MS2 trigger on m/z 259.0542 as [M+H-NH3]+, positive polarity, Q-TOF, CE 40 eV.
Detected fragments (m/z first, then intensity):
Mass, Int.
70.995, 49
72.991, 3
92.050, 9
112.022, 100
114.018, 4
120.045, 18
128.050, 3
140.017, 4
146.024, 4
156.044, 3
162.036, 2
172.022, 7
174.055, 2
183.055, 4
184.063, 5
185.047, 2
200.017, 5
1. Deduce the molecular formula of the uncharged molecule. C13H13N3O2S
2. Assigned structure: c1sc(C)nc1CC(=O)Nc1ccccc1C(N)=O
3. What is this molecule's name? 2-[2-(2-methyl-1,3-thiazol-4-yl)acetamido]benzamide
